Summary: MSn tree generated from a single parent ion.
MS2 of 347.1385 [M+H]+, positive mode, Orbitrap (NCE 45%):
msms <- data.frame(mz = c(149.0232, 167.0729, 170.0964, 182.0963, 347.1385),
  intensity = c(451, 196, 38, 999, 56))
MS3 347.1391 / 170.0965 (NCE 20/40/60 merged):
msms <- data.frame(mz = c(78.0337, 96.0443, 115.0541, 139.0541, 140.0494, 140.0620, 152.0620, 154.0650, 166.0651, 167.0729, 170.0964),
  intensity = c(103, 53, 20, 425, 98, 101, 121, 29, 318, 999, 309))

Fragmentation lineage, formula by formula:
C21H19N2O3+, minus C9H7NO3 gives C12H12N+
1. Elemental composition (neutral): C21H18N2O3
2. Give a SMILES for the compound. Cc1cccc(-c2ncccc2CNC(=O)c2ccc3c(c2)OCO3)c1
3. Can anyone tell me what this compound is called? N-{[2-(3-METHYLPHENYL)PYRIDIN-3-YL]METHYL}-2H-1,3-BENZODIOXOLE-5-CARBOXAMIDE
